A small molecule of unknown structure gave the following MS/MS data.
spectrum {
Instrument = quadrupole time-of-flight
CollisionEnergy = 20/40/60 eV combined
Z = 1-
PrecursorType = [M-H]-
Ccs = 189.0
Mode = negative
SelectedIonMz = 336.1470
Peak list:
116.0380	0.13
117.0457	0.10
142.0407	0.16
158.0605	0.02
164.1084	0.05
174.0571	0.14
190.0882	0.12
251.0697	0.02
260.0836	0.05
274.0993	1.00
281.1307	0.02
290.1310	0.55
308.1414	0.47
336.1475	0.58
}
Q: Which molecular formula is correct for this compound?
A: C18H19N5O2
Q: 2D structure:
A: CC(C)(C)c1ccc(O)c(NC(=O)c2cccc(-n3cnnn3)c2)c1
Q: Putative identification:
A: N-(5-tert-butyl-2-hydroxyphenyl)-3-(1H-1,2,3,4-tetrazol-1-yl)benzamide
